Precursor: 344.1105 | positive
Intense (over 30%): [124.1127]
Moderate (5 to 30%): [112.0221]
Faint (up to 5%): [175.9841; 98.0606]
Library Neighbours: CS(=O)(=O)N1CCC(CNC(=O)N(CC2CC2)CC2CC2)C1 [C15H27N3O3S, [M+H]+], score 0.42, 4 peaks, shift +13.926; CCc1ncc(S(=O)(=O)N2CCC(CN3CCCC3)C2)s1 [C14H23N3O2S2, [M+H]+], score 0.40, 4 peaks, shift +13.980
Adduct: [M+H]+
Formula: C14H21N3O3S2
Rdbe: 6
Smiles: NS(=O)(=O)c1ccc(CNC(=O)C(C2CC2)N2CCCC2)s1
Name: 2-cyclopropyl-2-(pyrrolidin-1-yl)-N-[(5-sulfamoylthiophen-2-yl)methyl]acetamide
Instrument: Bruker timsTOF Pro 2
Collision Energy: 40 eV
Ccs: 182.5
